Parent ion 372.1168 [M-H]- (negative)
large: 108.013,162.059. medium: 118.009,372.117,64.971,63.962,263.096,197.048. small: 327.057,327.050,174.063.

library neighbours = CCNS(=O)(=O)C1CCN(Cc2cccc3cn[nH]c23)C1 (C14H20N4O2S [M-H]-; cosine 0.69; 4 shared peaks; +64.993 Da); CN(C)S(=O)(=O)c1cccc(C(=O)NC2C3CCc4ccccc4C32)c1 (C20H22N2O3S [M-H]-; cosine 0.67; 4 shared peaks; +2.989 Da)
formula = C16H24ClN3O3S
smiles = c1c(Cl)cccc1CCNC(=O)N1CCCC(S(=O)(=O)N(C)C)C1
instrument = Bruker timsTOF Pro 2
collision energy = 20/40/60 eV combined
ccs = 184.5
